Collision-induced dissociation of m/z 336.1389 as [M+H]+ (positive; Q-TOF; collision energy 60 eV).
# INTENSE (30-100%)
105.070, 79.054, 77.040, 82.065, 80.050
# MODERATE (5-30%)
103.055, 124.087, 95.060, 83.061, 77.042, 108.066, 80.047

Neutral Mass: 335.1304
Precursor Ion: C16H22N3O3S+
Fragments: 105.070 C8H9+; 82.065 C5H8N+; 77.040 C6H5+
Diagnostic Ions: 77.040 = phenyl
Formula: C16H21N3O3S
Rdbe: 8
Groups: sulfonamide, benzene ring, piperidine
Smiles: Cc1ccc(S(=O)(=O)N2CCC(c3noc(C)n3)CC2)c(C)c1
Name: 1-(2,4-dimethylbenzenesulfonyl)-4-(5-methyl-1,2,4-oxadiazol-3-yl)piperidine
